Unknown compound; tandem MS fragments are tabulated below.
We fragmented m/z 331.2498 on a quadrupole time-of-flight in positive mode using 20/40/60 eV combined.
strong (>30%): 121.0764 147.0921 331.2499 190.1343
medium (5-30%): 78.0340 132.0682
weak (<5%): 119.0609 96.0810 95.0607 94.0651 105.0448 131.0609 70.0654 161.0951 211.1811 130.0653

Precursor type [M+H]+; M(neutral) = 331.2498 - 1.0073 = 330.2425 Da.
Mass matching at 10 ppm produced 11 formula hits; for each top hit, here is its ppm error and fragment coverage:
C19H30N4O +1.7 ppm, 100%
C16H31FN4O2 -1.8 ppm, 4%
C17H35N2O2P -3.3 ppm, 4%
C12H27FN10 +6.4 ppm, 45%
We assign C19H30N4O, which fits the MS/MS peaks best (+1.7 ppm; RDBE = 7).
Top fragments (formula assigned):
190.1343 C11H16N3+, loss of C8H15NO
147.0921 C9H11N2+, loss of C10H20N2O
132.0682 C8H8N2+, loss of C11H23N2O
121.0764 C7H9N2+, loss of C12H22N2O
78.0340 C5H4N+, loss of C14H27N3O
For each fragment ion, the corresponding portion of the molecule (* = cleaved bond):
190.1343 *C(C)N1CCN(c2ccccn2)CC1
147.0921 *CCN(CC*)c1ccccn1
78.0340 *c1ccccn1
Match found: C19H30N4O / CC1CCC(NC(=O)C(C)N2CCN(c3ccccn3)CC2)CC1
Isomers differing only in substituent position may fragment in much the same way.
